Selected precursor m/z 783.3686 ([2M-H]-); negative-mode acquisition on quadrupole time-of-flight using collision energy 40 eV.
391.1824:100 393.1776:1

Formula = C19H28N4O3S
